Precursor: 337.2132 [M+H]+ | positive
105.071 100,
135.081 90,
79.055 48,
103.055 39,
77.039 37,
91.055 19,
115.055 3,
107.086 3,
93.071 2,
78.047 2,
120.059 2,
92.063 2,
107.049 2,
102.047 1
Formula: C18H28N2O4
Groups: amide, alcohol, methoxy, tertiary amine, benzene ring, piperidine
Smiles: CCOCc1cc(CN2CCCC(O)(CC(N)=O)C2)ccc1OC
Instrument: Bruker timsTOF Pro 2
Collision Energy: 60 eV
Ccs: 185.1
